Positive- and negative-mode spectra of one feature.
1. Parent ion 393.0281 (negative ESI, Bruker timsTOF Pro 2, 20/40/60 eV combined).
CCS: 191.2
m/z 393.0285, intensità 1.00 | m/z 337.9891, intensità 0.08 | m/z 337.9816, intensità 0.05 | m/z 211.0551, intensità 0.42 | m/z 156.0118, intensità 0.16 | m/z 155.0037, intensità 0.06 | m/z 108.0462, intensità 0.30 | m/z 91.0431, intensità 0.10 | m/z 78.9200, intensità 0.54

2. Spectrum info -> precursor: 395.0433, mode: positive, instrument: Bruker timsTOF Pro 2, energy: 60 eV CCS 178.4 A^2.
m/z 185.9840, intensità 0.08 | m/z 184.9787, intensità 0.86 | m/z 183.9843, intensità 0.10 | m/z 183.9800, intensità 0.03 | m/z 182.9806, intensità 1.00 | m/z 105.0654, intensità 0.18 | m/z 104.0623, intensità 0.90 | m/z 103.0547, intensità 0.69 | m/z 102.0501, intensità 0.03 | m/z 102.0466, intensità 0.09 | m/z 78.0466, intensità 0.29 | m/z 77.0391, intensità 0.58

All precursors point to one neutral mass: 394.0354 from 393.0281 as [M-H]-, 394.0360 from 395.0433 as [M+H]+.
FORMULA	C17H19BrN2O2S
FRAGMENTS	from the [M-H]- precursor, 156.0118 C6H6NO2S-, 155.0037 C6H5NO2S-, 91.0431 C6H5N-, 78.9200 Br-
SMILES	Cc1ccc(CNc2cccc(S(=O)(=O)NC3CC3)c2)cc1Br
